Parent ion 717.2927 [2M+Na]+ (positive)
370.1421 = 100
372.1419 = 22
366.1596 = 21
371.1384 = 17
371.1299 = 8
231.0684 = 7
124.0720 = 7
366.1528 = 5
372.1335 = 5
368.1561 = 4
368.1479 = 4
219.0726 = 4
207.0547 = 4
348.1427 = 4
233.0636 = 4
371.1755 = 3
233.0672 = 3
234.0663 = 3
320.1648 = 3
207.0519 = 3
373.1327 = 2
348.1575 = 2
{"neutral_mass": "347.1513", "formula": "C17H22ClN5O", "groups": "lactam, tertiary amine, benzene ring, aryl chloride", "smiles": "n1nc(-c2ccc(Cl)cc2)n(C)c1CN1CCCNC(=O)C1CC", "name": "(3R)-4-{[5-(4-chlorophenyl)-4-methyl-4H-1,2,4-triazol-3-yl]methyl}-3-ethyl-1,4-diazepan-2-one", "instrument": "Bruker timsTOF Pro 2", "collision_energy": "40 eV", "ccs": "264.7"}
